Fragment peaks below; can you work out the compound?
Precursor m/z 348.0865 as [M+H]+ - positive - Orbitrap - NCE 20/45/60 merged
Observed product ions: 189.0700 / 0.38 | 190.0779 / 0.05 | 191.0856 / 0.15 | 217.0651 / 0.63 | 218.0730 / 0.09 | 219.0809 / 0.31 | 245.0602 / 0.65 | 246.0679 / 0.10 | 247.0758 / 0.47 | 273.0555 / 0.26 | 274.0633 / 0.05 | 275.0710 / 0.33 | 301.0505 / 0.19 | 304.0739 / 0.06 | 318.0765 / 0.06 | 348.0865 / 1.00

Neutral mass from [M+H]+: 348.0865 - 1.0073 = 347.0792 Da.
Mass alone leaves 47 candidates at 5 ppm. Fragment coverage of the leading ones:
C12H14F5NO5 0.0 ppm, 100%
C20H13NO5 -0.4 ppm, 100%
C10H11F2N7O5 +0.7 ppm, 100%
C12H17N3O7S +1.4 ppm, 100%
Equal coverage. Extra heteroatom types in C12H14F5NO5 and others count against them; C20H13NO5 stands (-0.4 ppm, RDBE 15).
Explaining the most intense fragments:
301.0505 C19H9O4+, loss of CH5NO
275.0710 C18H11O3+, loss of C2H3NO2
273.0555 C18H9O3+, loss of C2H5NO2
247.0758 C17H11O2+, loss of C3H3NO3
245.0602 C17H9O2+, loss of C3H5NO3
219.0809 C16H11O+, loss of C4H3NO4
217.0651 C16H9O+, loss of C4H5NO4
These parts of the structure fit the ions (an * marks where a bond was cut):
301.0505 *Cc1c(*)cc2ccc3c(c2c1-c1ccc2c(c1)OCO2)OCO3
Here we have Helioxanthin derivative 5-4-2, C20H13NO5, whose SMILES is O=C1NCc2c1cc1ccc3c(c1c2-c1ccc2c(c1)OCO2)OCO3.
